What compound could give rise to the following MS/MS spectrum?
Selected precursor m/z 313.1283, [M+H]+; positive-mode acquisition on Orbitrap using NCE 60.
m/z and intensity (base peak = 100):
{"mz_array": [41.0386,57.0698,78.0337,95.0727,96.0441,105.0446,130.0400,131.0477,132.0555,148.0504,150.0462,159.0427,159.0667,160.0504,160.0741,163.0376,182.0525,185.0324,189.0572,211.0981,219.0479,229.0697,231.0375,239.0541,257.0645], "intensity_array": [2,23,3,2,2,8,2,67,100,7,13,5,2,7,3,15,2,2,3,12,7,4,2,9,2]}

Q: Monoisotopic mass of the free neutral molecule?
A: 312.1198
Q: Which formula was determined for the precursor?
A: C14H16F3N4O+
Q: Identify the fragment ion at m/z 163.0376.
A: C7H6F3O+
Q: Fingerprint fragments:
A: 57.0698 = butyl cation
Q: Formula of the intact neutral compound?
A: C14H15F3N4O
Q: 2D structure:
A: CC(C)(C)C(NC(=O)c1ccnc2nccnc12)C(F)(F)F
